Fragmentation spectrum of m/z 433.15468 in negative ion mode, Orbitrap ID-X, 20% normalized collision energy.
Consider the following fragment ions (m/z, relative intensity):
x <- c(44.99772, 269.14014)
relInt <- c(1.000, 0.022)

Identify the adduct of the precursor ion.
[M+HCOO]-
Determine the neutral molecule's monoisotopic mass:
388.1569
Formula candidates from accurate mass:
C19H24N4O3S (-1.1 ppm), C18H28O7S (+2.3 ppm), C12H27ClFN6O3P (+2.6 ppm), C16H30F2O4S2 (+2.9 ppm); 54 CHNOPSFCl formulas within 5 ppm
Neutral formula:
C19H24N4O3S
What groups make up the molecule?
amide, sulfone, nitrile, pyridine, piperidine
Can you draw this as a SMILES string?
N#Cc1ccc(N2CCC(C(=O)N(C3CC3)C3CCS(=O)(=O)C3)CC2)nc1
